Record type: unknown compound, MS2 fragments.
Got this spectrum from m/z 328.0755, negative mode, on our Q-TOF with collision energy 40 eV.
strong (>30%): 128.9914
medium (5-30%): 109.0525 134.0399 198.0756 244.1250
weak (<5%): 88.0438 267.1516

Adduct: [M-H]-
Formula: C15H17ClFNO4
Smiles: O=C(NCC(C(=O)O)C1CCOCC1)c1c(F)cccc1Cl
Name: 3-[(2-chloro-6-fluorophenyl)formamido]-2-(oxan-4-yl)propanoic acid
